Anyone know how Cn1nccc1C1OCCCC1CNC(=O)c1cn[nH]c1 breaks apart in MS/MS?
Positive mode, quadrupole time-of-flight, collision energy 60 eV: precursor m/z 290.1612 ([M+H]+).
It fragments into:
95.025; 100 / 95.062; 25 / 121.077; 24 / 94.066; 17 / 122.086; 12 / 106.066; 11 / 119.062; 10 / 133.077; 8 / 80.050; 7 / 167.119; 6 / 93.058; 6 / 77.039; 4 / 105.045; 4 / 91.055; 4 / 79.055; 3
